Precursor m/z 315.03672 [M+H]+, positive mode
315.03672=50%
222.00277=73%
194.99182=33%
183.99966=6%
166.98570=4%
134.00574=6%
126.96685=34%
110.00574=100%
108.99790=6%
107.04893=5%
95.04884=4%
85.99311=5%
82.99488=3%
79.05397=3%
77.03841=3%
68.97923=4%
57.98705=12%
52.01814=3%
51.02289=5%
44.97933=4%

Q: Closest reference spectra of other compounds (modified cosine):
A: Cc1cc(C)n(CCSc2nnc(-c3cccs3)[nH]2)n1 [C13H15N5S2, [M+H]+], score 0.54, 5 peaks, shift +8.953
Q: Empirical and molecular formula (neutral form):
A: C14H10N4OS2
Q: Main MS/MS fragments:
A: 222.00277 C8H6N4S2+, 107.04893 C7H7O+, 95.04884 C6H7O+, 77.03841 C6H5+
Q: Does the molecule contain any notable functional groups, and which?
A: benzene ring; thiophene
Q: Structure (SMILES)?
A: c1ccc(OCc2nn3c(-c4cccs4)nnc3s2)cc1
Q: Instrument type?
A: Orbitrap ID-X, MSn scans merged into one pseudo-MS2
Q: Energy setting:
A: stepped or merged NCE 20/30/40/60
